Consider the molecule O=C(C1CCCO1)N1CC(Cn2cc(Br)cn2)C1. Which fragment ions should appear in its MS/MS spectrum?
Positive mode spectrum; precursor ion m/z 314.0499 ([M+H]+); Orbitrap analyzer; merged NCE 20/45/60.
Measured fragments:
41.0385 <4> 43.0541 <5> 70.0649 <3> 71.0489 <90> 158.9550 <3> 168.1020 <16> 198.9865 <6> 216.9974 <3> 314.0501 <100>
